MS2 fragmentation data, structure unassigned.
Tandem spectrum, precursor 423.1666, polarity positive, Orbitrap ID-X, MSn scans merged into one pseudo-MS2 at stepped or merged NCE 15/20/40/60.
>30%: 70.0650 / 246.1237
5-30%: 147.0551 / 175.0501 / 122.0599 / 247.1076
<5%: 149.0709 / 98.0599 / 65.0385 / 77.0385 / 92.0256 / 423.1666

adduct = [M+H]+
neutral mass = 422.1590
fragments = 247.1076 C13H15N2O3+, 246.1237 C13H16N3O2+, 175.0501 C9H7N2O2+, 149.0709 C8H9N2O+, 147.0551 C8H7N2O+, 122.0599 C7H8NO+, 98.0599 C5H8NO+, 70.0650 C4H8N+
diagnostic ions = 77.0385 = phenyl, 70.0650 = pyrrolinium (proline/pyrrolidine immonium)
formula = C22H22N4O5
groups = methoxy; urea; benzene ring; pyrrolidine
smiles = COc1ccc(-c2noc(C3CCCN3C(=O)Nc3ccc4c(c3)OCCO4)n2)cc1
